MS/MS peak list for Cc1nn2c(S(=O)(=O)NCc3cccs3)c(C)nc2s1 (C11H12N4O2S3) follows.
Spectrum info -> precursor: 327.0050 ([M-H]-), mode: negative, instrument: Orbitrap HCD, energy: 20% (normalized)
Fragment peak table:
# mass/charge Abundance Annotation
327.0039 100 C11H11N4O2S3-
175.9836 90
190.9274 34
64.9699 13 HO2S-
